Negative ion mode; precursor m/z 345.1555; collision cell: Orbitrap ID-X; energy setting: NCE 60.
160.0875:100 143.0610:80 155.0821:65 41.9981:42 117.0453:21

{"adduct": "[M+HCOO]-", "formula": "C16H20N4O2", "fragments": "160.0875 C9H10N3-; 155.0821 C7H11N2O2-; 143.0610 C9H7N2-", "groups": "amide; lactam; benzene ring; imidazole", "smiles": "CC(NC(=O)C1CCN(C)C(=O)C1)c1nc2ccccc2[nH]1"}
